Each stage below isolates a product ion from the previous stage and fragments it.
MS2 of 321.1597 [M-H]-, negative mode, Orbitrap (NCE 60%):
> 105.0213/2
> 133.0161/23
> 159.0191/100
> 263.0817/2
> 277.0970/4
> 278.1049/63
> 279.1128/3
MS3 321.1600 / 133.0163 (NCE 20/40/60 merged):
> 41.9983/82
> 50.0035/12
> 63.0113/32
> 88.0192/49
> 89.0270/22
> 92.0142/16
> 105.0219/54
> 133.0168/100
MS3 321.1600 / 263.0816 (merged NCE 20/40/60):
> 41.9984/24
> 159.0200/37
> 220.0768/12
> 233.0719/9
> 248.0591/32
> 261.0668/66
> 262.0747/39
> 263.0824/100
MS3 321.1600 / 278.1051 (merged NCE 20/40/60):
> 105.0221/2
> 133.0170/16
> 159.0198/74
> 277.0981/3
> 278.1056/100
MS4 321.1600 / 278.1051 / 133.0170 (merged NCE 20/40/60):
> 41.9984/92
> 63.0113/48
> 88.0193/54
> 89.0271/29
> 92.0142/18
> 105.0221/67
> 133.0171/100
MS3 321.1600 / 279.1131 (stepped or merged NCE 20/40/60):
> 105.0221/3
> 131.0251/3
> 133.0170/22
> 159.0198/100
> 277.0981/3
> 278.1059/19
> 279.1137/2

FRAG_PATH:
C20H21N2O2-, minus C4H10 gives C16H11N2O2-
C20H21N2O2-, minus C3H7 gives C17H14N2O2-
C20H21N2O2-, minus C3H6 gives C17H15N2O2-
Formula: C20H22N2O2
Smiles: CC(C)c1ccc(-c2nc(=O)n(C(C)C)c3ccc(O)cc23)cc1
